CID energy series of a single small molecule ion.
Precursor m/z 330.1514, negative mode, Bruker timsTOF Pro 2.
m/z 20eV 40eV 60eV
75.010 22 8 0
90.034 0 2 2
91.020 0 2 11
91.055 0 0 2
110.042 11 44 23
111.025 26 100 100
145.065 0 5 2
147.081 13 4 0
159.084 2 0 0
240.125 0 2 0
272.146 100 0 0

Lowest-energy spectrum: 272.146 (C17H19FNO-) on top. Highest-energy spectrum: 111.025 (C6H4FO-) on top.
Adduct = [M-H]-
Formula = C19H22FNO3
Smiles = Cc1ccc(CC(CO)CNC(=O)COc2ccc(F)cc2)cc1
